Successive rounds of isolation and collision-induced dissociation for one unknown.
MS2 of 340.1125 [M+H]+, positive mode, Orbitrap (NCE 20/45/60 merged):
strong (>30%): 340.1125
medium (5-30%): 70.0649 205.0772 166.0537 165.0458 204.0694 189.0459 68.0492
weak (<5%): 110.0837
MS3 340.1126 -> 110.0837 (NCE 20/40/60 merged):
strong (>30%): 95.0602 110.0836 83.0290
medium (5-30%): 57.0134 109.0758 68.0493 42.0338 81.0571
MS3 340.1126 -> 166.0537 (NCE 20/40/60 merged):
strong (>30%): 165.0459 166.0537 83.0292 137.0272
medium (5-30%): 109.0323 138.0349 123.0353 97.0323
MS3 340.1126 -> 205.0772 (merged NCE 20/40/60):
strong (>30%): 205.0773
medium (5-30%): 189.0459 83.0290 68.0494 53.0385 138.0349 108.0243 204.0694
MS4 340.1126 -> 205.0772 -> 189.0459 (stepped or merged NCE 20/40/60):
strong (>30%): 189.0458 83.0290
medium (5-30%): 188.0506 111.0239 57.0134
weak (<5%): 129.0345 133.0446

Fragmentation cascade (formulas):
C15H19FN3O3S+ -(C4H9NO2S)-> C11H10FN2O+ -(CH4)-> C10H6FN2O+
Formula	C15H18FN3O3S
Smiles	c1(N2CCC(N(C)S(=O)(=O)C3CC3)C2)nc2ccc(F)cc2o1
Name	N-[1-(6-fluoro-1,3-benzoxazol-2-yl)pyrrolidin-3-yl]-N-methylcyclopropanesulfonamide
